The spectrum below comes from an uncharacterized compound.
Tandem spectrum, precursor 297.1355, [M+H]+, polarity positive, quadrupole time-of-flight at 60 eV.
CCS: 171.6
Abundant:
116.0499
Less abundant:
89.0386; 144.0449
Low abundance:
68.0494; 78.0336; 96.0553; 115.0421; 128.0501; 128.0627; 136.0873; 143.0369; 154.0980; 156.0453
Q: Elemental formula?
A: C16H16N4O2
Q: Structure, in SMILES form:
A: Cc1nnc(COC(=O)c2cccc3cc[nH]c23)n1C1CC1
